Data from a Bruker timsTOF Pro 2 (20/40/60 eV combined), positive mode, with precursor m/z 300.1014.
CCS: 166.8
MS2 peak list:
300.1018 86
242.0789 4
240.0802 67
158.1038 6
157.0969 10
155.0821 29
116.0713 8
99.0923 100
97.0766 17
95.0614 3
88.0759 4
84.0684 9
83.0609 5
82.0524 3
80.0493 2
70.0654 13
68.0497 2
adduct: [M+H]+
neutral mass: 299.0940
precursor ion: C12H18N3O4S+
formula: C12H17N3O4S
groups: ester; methoxy; tertiary amine; sulfonamide; pyridine; piperazine
smiles: COC(=O)CN1CCN(S(=O)(=O)c2cccnc2)CC1
name: methyl 2-[4-(pyridine-3-sulfonyl)piperazin-1-yl]acetate
